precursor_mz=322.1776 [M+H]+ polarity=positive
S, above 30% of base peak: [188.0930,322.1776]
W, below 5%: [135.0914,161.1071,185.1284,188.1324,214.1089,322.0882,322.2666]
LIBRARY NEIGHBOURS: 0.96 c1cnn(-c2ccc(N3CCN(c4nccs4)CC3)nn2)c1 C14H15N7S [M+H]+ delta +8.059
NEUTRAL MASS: 321.1702
FORMULA: C17H19N7
FRAGMENTS: 214.1089 C11H12N5+, 188.0930 C9H10N5+, 161.1071 C10H13N2+
GROUPS: tertiary amine; pyridine; piperazine; pyrazole
SMILES: c1ccc(CN2CCN(c3ccc(-n4cccn4)nn3)CC2)nc1
INSTRUMENT: Orbitrap ID-X
COLLISION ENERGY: NCE 20%
